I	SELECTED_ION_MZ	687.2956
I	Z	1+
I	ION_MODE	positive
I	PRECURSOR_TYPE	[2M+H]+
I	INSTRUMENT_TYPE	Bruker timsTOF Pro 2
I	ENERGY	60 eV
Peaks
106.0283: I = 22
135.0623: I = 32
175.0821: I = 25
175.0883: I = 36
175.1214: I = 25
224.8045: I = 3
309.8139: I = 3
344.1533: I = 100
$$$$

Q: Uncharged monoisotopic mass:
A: 343.1433
Q: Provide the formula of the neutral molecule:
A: C20H17N5O
Q: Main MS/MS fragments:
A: 344.1533 C20H18N5O+, 175.0883 C10H11N2O+, 106.0283 C6H4NO+
Q: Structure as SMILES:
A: c1nc2ccccc2c(NC2CCN(C(=O)c3ccccn3)C2)c1C#N
Q: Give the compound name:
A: 4-{[1-(pyridine-2-carbonyl)pyrrolidin-3-yl]amino}quinoline-3-carbonitrile
